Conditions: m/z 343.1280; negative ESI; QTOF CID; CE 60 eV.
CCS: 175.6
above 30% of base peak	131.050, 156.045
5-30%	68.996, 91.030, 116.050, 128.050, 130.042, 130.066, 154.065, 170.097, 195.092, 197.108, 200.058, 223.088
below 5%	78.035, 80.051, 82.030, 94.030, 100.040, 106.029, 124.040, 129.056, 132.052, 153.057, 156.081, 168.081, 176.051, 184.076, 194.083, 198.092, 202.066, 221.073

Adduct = [M-H]-
Candidate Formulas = C11H25FN4O3S2 (+0.2 ppm), C16H19F3N2O3 (+1.5 ppm), C14H16N8O3 (+2.2 ppm), C11H23ClF2N6S (-2.5 ppm), C9H25ClN8S2 (+6.0 ppm); 71 CHNOPSFCl formulas within 10 ppm
Formula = C16H19F3N2O3
Rdbe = 7
Groups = amide; alcohol; benzene ring; pyrrolidine; trifluoromethyl
Smiles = CC(=O)N1CC(O)CC1C(=O)NC(c1cccc(C)c1)C(F)(F)F
